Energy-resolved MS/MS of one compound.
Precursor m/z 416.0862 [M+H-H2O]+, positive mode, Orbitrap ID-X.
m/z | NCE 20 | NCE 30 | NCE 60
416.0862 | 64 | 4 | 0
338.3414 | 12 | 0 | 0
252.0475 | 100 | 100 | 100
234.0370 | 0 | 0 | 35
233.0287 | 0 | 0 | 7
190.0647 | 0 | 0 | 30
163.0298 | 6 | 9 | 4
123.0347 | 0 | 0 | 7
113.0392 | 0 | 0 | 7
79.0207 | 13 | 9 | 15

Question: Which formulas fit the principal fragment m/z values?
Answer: 252.0475 C15H10NOS+; 234.0370 C15H8NS+
Question: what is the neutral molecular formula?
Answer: C23H16FN3O3S
Question: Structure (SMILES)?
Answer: O=C(CSc1nnc(-c2cccc(F)c2)o1)Nc1ccccc1C(=O)c1ccccc1
